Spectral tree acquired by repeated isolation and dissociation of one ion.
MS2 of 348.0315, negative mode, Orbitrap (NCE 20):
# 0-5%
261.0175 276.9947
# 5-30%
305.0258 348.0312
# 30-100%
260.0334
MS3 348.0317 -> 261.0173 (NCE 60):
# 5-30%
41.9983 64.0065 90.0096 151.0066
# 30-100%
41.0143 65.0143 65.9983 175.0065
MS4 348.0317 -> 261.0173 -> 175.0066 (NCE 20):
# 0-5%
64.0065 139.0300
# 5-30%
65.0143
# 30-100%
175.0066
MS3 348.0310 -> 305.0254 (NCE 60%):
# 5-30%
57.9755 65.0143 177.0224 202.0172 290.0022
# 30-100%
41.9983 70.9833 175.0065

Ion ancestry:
C14H11ClN5O2S- -(CHNO)-> C13H10ClN4OS-
ADDUCT: [M-H]-
FORMULA: C14H12ClN5O2S
NAME: HS38
SMILES: c1ccc(Cl)cc1-n1ncc2c(=O)[nH]c(SC(C)C(N)=O)nc21
